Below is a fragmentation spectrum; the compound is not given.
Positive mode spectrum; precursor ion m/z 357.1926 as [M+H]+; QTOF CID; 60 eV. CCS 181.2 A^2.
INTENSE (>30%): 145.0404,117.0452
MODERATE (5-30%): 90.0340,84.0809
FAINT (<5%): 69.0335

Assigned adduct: [M+H]+. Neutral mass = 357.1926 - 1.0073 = 356.1853 Da.
Q: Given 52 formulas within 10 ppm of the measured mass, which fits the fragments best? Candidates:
C12H24N10OS -0.6 ppm, 100%
C19H24N4O3 +1.4 ppm, 100%
C16H25FN4O4 -1.9 ppm, 100%
C13H25N8O2P +4.3 ppm, 100%
Coverage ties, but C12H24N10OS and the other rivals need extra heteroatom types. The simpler C19H24N4O3 is right (+1.4 ppm; RDBE 10).
With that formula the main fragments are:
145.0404 C8H5N2O+, loss of C11H20N2O2
117.0452 C7H5N2+, loss of C12H20N2O3
90.0340 C6H4N+, loss of C13H21N3O3
84.0809 C5H10N+, loss of C14H15N3O3
69.0335 C4H5O+, loss of C15H20N4O2
Fragment-to-structure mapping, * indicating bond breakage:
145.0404 *C(=O)c1cc2cccnc2[nH]1
117.0452 *c1cc2cccnc2[nH]1
84.0809 *N1CCC(*)(C)C1
69.0335 *C1CCOC1
Formula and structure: C19H24N4O3; CC1(NC(=O)CC2CCOC2)CCN(C(=O)c2cc3cccnc3[nH]2)C1
